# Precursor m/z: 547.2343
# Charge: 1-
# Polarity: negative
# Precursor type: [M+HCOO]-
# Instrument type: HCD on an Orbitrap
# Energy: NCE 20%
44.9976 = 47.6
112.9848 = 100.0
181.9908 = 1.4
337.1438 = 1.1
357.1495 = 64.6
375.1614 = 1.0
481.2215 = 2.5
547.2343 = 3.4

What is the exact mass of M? 502.2367
Candidate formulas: C27H31ClN8 (+0.2 ppm), C28H35FO7 (-1.2 ppm), C21H32F2N6O6 (+1.9 ppm), C25H36F2O8 (-3.4 ppm), C16H33ClF2N10O4 (+3.6 ppm); 128 CHNOPSFCl formulas within 5 ppm
Formula: C28H35FO7
Product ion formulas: 44.9976 CHO2-
Classification: Steroids and steroid derivatives / Pregnane steroids
Moieties: ester; ketone; alcohol; steroid-type tetracycle
Structure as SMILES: CC(=O)OCC(=O)C12OC3(CCCC3)OC1CC1C3CCC4=CC(=O)C=CC4(C)C3(F)C(O)CC12C
Compound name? amcinonide
